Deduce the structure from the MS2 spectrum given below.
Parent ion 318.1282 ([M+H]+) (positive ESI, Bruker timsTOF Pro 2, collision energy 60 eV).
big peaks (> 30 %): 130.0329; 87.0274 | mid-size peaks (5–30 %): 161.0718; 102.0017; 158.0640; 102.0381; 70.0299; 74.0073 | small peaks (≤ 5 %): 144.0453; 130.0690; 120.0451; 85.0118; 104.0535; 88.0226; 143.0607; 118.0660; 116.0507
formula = C16H19N3O2S
smiles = Cc1nc2ccccc2c(=O)n1CCC(=O)N1CCSCC1
